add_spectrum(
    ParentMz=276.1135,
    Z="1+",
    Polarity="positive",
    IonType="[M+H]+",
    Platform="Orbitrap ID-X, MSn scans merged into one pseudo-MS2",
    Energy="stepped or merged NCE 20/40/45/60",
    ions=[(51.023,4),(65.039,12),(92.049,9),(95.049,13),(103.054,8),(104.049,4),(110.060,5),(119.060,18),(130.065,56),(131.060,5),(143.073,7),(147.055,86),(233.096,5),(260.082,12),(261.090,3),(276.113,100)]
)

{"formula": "C17H13N3O", "smiles": "Cn1cc(C=C2C(=O)Nc3cccnc32)c2ccccc21"}
